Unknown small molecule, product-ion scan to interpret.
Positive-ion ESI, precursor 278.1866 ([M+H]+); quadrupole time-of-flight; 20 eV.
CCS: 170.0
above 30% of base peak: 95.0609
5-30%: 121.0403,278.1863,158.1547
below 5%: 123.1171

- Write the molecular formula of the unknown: C15H23N3O2
- Give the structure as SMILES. c1cnccc1NC(=O)NC(C)(CO)C1CCCCC1
- Structure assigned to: 1-(2-cyclohexyl-1-hydroxypropan-2-yl)-3-(pyridin-4-yl)urea
